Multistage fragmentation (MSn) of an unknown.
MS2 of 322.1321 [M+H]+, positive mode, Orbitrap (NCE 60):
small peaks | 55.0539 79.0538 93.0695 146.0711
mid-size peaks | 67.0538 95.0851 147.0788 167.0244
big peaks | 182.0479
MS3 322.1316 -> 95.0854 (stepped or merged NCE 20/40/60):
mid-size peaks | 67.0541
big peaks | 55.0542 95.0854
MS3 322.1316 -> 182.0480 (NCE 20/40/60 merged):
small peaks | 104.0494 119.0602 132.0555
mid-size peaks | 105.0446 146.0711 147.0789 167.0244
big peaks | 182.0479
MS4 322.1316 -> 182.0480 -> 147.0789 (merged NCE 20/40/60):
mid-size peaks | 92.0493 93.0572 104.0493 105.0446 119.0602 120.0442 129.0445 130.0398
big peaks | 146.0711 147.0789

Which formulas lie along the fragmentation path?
C16H21ClN3O2+ -(C9H10ClN3O2)-> C7H11+
C16H21ClN3O2+ -(C8H12O2)-> C8H9ClN3+ -(Cl)-> C8H9N3+
Q: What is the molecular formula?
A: C16H20ClN3O2
Q: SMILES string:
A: Cn1c(NC(=O)CCC2CCOCC2)nc2c(Cl)cccc21
